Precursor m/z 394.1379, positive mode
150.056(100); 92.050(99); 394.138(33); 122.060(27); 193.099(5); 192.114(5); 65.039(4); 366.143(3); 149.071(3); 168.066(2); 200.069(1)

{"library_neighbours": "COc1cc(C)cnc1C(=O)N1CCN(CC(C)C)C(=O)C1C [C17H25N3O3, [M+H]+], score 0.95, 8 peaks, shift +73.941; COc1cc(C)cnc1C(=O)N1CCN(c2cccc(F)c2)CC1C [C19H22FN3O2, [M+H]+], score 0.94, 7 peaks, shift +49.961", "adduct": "[M+H]+", "formula": "C19H18F3N3O3", "precursor_ion": "C19H19F3N3O3+", "rdbe": "11", "smiles": "C(F)(F)(F)c1ccc(C2C(=O)NCCN2C(=O)c2ncc(C)cc2OC)cc1", "instrument": "Bruker timsTOF Pro 2", "collision_energy": "stepped 20/40/60 eV", "ccs": "189.1"}
